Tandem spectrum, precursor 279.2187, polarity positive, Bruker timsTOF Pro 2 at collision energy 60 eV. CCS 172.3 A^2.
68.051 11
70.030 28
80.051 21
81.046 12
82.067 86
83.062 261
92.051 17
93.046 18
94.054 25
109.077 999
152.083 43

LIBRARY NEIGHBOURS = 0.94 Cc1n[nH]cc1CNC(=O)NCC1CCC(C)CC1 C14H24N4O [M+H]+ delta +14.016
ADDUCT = [M+H]+
FORMULA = C15H26N4O
FRAGMENTS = 152.083 C7H10N3O+, 109.077 C6H9N2+, 83.062 C4H7N2+, 82.067 C5H8N+
SMILES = C=CC(C)NC(=O)NC(C)c1cn(C(C)(C)C)nc1C
